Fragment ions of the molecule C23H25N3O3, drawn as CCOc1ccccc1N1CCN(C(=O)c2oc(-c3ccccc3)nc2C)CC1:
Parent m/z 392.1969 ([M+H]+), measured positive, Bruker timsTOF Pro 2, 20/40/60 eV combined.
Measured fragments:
high, above 30% of base peak	392.1976 [C23H26N3O3+]	158.0607 [C10H8NO+]	130.0658 [C9H8N+]
mid, 5-30%	349.1546 [C21H21N2O3+]	255.1134 [C15H15N2O2+]	229.0974 [C13H13N2O2+]	186.0557 [C11H8NO2+]	104.0499 [C7H6N+]
low, below 5%	233.1287 [C13H17N2O2+]	205.1337 [C12H17N2O+]	164.1076 [C10H14NO+]
